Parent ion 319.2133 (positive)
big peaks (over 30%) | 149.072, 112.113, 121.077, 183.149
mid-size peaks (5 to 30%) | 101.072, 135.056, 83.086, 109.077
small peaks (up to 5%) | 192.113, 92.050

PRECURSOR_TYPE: [M+H]+
MONOISOTOPIC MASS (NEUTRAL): 318.2056
What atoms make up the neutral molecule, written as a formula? C17H26N4O2
Peak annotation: 149.072 C8H9N2O+; 121.077 C7H9N2+; 112.113 C7H14N+
Elucidated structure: Cc1cccc(NC(=O)CN(C)CC(=O)NC2CCCCC2)n1
MS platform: Bruker timsTOF Pro 2
Energy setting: 40 eV
CCS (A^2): 184.3
